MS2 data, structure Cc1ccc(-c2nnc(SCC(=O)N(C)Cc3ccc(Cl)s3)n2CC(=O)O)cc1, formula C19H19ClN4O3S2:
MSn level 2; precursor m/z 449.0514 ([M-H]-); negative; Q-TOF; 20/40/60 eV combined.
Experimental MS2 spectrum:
m/z=92.9799; rel=4; id=C5HS- / m/z=96.0041; rel=3; id=C5H4S- / m/z=97.0117; rel=6; id=C5H5S- / m/z=107.9910; rel=4; id=C5H2NS- / m/z=123.0154; rel=6; id=C6H5NS- / m/z=124.0229; rel=100; id=C6H6NS- / m/z=172.0883; rel=11; id=C10H10N3- / m/z=190.0440; rel=5; id=C9H8N3S- / m/z=195.9897; rel=41; id=C8H6NOS2- / m/z=204.0605; rel=88; id=C10H10N3S- / m/z=216.0612; rel=5 / m/z=231.9663; rel=12; id=C8H7ClNOS2- / m/z=244.0556; rel=24; id=C12H10N3OS- / m/z=309.1179; rel=3 / m/z=369.0852; rel=90; id=C18H17N4OS2- / m/z=449.0529; rel=37; id=C19H18ClN4O3S2-
Ion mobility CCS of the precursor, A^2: 206.1
